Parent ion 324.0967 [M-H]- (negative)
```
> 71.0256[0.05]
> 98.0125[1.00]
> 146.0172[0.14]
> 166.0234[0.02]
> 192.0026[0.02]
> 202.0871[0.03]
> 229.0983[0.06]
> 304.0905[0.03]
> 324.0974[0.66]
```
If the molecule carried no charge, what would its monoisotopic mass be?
325.1038
Possible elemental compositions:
C15H14F3N3O2 (+0.5 ppm), C10H20FN5O2S2 (-0.8 ppm), C17H18ClF2NO (-1.6 ppm); 60 CHNOPSFCl formulas within 10 ppm
Composition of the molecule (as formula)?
C15H14F3N3O2
MS2 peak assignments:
146.0172 C4H2F2N3O-, 71.0256 C2H3N2O-
Anyone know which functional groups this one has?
amide; benzene ring; trifluoromethyl
Structure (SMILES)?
O=C(NCc1nc(C(F)(F)F)no1)C1CCCc2ccccc21
Which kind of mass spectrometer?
Bruker timsTOF Pro 2
CE:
20 eV
CCS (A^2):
172.8
